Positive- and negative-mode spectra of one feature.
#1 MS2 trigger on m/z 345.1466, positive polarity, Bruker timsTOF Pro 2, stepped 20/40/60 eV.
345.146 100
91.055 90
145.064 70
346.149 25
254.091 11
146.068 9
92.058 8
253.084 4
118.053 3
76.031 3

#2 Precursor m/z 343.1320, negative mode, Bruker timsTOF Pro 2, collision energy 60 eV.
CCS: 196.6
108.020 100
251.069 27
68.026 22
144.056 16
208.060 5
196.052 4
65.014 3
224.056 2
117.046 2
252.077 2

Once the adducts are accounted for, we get 344.1393 from 345.1466 as [M+H]+, 344.1393 from 343.1320 as [M-H]-.
Neutral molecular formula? C19H16N6O
Major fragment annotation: from the [M-H]- precursor, 251.069 C12H7N6O-, 196.052 C11H6N3O-, 144.056 C8H6N3-, 108.020 C4H2N3O-, 68.026 C2H2N3-
Q: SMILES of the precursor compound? O=C(Nc1ccn(Cc2ccccc2)n1)c1ccc(-n2cnnc2)cc1
Library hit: N-(1-benzyl-1H-pyrazol-3-yl)-4-(4H-1,2,4-triazol-4-yl)benzamide
